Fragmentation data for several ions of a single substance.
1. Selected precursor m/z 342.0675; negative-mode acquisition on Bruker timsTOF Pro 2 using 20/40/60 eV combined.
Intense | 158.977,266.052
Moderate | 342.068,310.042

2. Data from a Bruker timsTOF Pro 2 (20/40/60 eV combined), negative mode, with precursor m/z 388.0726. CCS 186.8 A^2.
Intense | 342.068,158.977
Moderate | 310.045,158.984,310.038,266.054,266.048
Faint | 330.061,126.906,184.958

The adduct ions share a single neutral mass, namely 343.0748 from 342.0675 as [M-H]-; 343.0744 from 388.0726 as [M+HCOO]-.
Q: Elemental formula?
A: C16H19Cl2NO3
Q: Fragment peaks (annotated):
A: from the [M+HCOO]- precursor, 342.068 C16H18Cl2NO3-; 310.038 C15H14Cl2NO2-; 158.977 C7H5Cl2-
Q: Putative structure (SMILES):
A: COC(=O)C1(NC(=O)Cc2ccc(Cl)c(Cl)c2)CCCCC1
